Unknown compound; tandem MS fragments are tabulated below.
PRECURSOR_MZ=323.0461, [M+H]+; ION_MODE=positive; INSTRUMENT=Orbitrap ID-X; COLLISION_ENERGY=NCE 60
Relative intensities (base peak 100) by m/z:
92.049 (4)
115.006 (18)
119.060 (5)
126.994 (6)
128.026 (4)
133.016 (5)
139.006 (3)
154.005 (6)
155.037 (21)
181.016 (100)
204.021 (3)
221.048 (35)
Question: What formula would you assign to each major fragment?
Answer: 221.048 C11H10ClN2O+, 181.016 C8H6ClN2O+, 155.037 C7H8ClN2+, 154.005 C7H5ClNO+, 128.026 C6H7ClN+, 119.060 C7H7N2+, 115.006 C4H4ClN2+, 92.049 C6H6N+
Question: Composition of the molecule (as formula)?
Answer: C14H12Cl2N4O
Question: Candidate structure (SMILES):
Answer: Clc1ccc2oc(N3CC(Cn4cc(Cl)cn4)C3)nc2c1
